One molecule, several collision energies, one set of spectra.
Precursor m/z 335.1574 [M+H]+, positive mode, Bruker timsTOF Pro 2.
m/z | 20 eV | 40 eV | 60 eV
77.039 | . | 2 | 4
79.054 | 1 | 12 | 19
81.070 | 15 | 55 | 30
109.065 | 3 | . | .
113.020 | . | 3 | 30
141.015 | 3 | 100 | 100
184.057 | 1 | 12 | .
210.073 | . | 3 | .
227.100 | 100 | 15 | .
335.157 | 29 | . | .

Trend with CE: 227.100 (C11H13F2N2O+) dominant early, 141.015 (C7H3F2O+) dominant late.
Q: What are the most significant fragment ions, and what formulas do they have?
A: 227.100 C11H13F2N2O+, 184.057 C9H8F2NO+, 141.015 C7H3F2O+, 113.020 C6H3F2+, 81.070 C6H9+, 79.054 C6H7+
Q: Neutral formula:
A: C18H20F2N2O2
Q: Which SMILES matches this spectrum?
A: N1(C(=O)C2CC=CCC2)CCN(C(=O)c2ccc(F)cc2F)CC1
